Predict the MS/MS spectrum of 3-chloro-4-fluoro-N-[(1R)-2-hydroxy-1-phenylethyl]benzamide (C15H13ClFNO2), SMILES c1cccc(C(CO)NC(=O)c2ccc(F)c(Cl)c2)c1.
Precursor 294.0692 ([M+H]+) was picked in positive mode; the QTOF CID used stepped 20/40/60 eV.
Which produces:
>30%: [156.987 [C7H3ClFO+], 103.055, 174.012 [C7H6ClFNO+], 121.066, 128.991 [C6H3ClF+]]
5-30%: [77.040, 79.055, 108.985 [C6H2Cl+], 91.055]
<5%: [276.059 [C15H12ClFNO+], 93.071, 102.047]
